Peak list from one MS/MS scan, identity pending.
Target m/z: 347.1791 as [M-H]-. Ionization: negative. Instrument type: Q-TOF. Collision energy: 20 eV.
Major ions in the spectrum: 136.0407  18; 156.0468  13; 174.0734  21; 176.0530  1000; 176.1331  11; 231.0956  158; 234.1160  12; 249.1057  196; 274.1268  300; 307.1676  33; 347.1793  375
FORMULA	C16H26F2N2O4
GROUPS	amide, alcohol, piperidine
SMILES	CNC(=O)CC1(O)CCCN(C(=O)C(F)(F)C2(O)CCCCC2)C1
